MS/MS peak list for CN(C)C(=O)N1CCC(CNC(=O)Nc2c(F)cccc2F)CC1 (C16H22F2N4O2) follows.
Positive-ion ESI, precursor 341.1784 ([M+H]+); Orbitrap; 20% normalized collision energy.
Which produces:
296.1203 20 C14H16F2N3O2+
212.1391 100 C10H18N3O2+
167.0813 17 C8H11N2O2+
141.1019 5 C7H13N2O+
72.0442 8 C3H6NO+
